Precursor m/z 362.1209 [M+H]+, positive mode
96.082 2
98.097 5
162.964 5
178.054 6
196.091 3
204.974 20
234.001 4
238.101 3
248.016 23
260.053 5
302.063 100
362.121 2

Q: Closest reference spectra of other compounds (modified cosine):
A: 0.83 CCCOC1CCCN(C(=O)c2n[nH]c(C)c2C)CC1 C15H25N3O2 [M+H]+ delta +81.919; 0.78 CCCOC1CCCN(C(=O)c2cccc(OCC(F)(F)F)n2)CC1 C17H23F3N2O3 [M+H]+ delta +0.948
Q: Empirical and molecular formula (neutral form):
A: C14H23N3O4S2
Q: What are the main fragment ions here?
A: 302.063 C11H16N3O3S2+, 260.053 C9H14N3O2S2+, 248.016 C7H10N3O3S2+, 204.974 C5H5N2O3S2+, 178.054 C6H12NO3S+, 162.964 C3H3N2O2S2+, 98.097 C6H12N+
Q: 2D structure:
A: CCCOC1CCCN(S(=O)(=O)c2cnc(NC(C)=O)s2)CC1
Q: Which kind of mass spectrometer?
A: Bruker timsTOF Pro 2
Q: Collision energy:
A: 20 eV
Q: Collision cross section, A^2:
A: 182.2
